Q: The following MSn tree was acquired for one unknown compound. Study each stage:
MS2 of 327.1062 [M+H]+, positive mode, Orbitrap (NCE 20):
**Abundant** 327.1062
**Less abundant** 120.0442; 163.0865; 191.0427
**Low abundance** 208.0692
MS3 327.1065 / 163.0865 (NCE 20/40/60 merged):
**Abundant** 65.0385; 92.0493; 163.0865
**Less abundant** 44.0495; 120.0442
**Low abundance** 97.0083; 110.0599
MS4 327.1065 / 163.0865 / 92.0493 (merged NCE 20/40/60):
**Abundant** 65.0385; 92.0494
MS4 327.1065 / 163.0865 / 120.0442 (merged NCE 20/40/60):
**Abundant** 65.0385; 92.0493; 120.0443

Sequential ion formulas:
C14H14F3N4O2+, minus C5H3F3N2O gives C9H11N2O+, minus C3H5NO gives C6H6N+
C14H14F3N4O2+, minus C5H3F3N2O gives C9H11N2O+, minus C2H5N gives C7H6NO+
Formula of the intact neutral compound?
C14H13F3N4O2
Structure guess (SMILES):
O=C(Cc1cccnc1)NCCn1nc(C(F)(F)F)ccc1=O
